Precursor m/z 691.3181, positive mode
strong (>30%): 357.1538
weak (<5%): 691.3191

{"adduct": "[2M+Na]+", "neutral_mass": "334.1641", "formula": "C16H22N4O4", "fragments": "357.1538 C16H22N4NaO4+", "instrument": "Bruker timsTOF Pro 2", "collision_energy": "20 eV", "ccs": "247.5"}
